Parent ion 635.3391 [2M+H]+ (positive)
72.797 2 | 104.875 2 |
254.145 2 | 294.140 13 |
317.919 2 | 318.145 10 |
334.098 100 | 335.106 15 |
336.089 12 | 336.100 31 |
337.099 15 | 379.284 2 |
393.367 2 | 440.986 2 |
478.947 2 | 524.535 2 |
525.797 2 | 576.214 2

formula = C16H20FN5O
instrument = Bruker timsTOF Pro 2
collision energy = 20 eV
ccs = 235.1
